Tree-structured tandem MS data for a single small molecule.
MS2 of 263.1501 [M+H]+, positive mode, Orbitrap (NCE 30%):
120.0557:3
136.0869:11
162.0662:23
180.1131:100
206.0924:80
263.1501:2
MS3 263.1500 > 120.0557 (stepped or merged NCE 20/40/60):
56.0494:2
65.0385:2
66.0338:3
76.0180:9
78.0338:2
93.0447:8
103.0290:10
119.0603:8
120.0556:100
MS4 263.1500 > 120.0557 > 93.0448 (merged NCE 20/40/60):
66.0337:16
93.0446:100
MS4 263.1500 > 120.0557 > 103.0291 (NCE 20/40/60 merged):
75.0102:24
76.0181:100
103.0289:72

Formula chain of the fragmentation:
C13H19N4O2+ -(C7H13NO2)-> C6H6N3+ -(CHN)-> C5H5N2+
C13H19N4O2+ -(C7H13NO2)-> C6H6N3+ -(H3N)-> C6H3N2+
Formula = C13H18N4O2
Smiles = O=C(Nc1cccnc1N1CCOCC1)NC1CC1
Name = 3-cyclopropyl-1-[2-(morpholin-4-yl)pyridin-3-yl]urea
